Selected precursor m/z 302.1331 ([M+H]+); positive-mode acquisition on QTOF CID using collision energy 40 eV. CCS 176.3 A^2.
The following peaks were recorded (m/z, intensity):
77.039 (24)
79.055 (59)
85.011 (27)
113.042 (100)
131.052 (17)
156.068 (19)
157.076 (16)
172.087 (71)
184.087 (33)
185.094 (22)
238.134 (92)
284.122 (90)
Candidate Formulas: C10H18F3N3O4 (+2.9 ppm), C16H19N3OS (+3.1 ppm), C13H15N7O2 (-9.6 ppm); 31 CHNOPSFCl formulas within 10 ppm
Formula: C16H19N3OS
Fragments: 284.122 C16H18N3S+, 238.134 C15H16N3+, 172.087 C10H10N3+, 113.042 C6H9S+, 79.055 C6H7+
Neutral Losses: H2O (water) to 284.122
Smiles: OC1(CNc2ccnc(-c3ccccc3)n2)CCSCC1
